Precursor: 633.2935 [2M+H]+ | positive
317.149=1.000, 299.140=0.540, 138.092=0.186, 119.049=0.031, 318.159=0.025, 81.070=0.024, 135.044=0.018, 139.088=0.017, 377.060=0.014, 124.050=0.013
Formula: C17H20N2O4
Fragments: 317.149 C17H21N2O4+; 299.140 C17H19N2O3+; 138.092 C8H12NO+; 119.049 C8H7O+
Smiles: CCC(NC(=O)Cc1ccc(C(=O)O)cc1)c1c(C)noc1C
Instrument: Bruker timsTOF Pro 2
Collision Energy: 20/40/60 eV combined
Ccs: 243.2
